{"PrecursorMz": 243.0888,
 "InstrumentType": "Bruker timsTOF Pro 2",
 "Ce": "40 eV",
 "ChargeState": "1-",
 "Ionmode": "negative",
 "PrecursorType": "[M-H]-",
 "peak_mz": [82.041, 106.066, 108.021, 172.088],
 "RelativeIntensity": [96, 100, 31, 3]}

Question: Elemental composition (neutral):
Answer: C12H12N4O2
Question: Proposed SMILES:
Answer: Cc1cccc(NC(=O)C(=O)Nc2cc[nH]n2)c1
Question: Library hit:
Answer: N'-(3-methylphenyl)-N-(1H-pyrazol-3-yl)ethanediamide
